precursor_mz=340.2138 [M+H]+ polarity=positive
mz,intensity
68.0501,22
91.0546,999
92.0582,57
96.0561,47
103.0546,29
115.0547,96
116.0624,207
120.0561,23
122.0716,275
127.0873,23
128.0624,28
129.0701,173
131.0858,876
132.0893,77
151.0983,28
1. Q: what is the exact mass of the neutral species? 339.2059
2. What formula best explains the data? C19H25N5O
3. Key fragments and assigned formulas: 131.0858 C10H11+, 129.0701 C10H9+, 122.0716 C6H8N3+, 116.0624 C9H8+, 91.0546 C7H7+
4. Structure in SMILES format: CN(C(=O)CNC1CCc2ncnn2C1)C1CCCc2ccccc21
5. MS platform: Bruker timsTOF Pro 2
6. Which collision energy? 60 eV
7. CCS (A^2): 186.6
